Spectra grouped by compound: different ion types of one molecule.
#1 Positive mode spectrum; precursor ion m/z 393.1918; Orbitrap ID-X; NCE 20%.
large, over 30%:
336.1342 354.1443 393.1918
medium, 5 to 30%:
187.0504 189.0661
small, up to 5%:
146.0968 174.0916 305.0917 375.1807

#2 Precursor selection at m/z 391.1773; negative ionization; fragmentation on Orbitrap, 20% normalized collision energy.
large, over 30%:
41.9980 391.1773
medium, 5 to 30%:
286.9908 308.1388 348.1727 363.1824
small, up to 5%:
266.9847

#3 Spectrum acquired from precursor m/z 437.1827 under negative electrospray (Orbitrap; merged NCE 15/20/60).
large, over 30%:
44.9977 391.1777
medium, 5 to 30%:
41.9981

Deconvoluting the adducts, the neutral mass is 392.1845 from 393.1918 as [M+H]+, 392.1846 from 391.1773 as [M-H]-, 392.1845 from 437.1827 as [M+HCOO]-.
- What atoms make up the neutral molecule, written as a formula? C22H24N4O3
- Which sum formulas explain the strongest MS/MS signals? from the [M-H]- precursor, 363.1824 C21H23N4O2-, 348.1727 C21H22N3O2-, 308.1388 C18H18N3O2-, 41.9980 CNO-
- Enter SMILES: CN(Cc1ccc(C(=O)NC2CC2)cc1)C(=O)c1cccc(N2CCNC2=O)c1
